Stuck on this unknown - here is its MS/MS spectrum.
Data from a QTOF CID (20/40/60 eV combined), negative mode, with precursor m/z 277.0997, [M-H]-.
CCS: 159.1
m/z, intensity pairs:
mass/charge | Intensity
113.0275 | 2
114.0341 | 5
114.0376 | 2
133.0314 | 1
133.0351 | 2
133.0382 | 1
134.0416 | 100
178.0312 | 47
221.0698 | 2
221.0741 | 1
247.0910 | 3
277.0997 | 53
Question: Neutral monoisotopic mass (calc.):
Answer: 278.1067
Question: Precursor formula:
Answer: C14H14FN2O3-
Question: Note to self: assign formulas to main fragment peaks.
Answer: 247.0910 C13H12FN2O2-, 134.0416 C8H5FN-, 114.0341 C8H4N-
Question: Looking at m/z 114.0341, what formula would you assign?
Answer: C8H4N-
Question: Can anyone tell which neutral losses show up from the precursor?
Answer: CH2O (formaldehyde) to 247.0910
Question: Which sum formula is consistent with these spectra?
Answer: C14H15FN2O3
Question: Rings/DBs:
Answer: 8
Question: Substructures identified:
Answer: amide; alcohol; benzene ring; indole; morpholine; aryl fluoride
Question: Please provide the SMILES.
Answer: O=C(c1cc2cc(F)ccc2[nH]1)N1CCOC(CO)C1
